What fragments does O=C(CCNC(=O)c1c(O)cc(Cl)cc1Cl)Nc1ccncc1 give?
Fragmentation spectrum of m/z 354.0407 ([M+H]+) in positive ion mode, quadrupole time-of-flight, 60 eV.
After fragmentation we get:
95.0608 100
188.9507 59
132.9614 8
78.0344 6
96.0451 5
120.0450 3
107.0601 2
